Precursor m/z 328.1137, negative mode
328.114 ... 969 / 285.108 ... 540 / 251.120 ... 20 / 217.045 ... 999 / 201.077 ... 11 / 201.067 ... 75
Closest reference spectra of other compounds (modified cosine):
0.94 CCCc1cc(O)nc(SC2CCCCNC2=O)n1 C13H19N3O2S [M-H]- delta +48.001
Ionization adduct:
[M-H]-
State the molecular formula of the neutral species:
C17H19N3O2S
Parent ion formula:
C17H18N3O2S-
Suggested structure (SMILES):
c1cccc(-c2[nH]c(SC3CCCCNC3=O)nc(=O)c2C)c1
Name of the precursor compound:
3-[(5-methyl-4-oxo-6-phenyl-1,4-dihydropyrimidin-2-yl)sulfanyl]azepan-2-one
Instrument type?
Bruker timsTOF Pro 2
Energy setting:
20 eV
CCS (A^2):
185.6
